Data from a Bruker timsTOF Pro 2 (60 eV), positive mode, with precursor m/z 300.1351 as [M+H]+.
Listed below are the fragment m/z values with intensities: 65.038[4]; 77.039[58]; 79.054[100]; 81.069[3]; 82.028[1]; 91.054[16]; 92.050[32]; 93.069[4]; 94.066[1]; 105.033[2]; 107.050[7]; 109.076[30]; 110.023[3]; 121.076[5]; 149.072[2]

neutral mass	299.1270
precursor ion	C16H18N3O3+
formula	C16H17N3O3
smiles	Cc1cccc(NC(=O)CN2C(=O)C3CC=CCC3C2=O)n1
